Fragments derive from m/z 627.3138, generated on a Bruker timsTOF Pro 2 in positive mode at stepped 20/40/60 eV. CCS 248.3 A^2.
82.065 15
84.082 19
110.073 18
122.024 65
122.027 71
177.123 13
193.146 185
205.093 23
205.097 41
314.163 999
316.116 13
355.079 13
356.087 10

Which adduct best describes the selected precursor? [2M+H]+. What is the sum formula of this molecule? C16H19N5O2. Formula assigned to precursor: C32H39N10O4+. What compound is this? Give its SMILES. Cc1ccc(NC2CCN(C(=O)c3ccc(O)nc3)CC2)nn1.
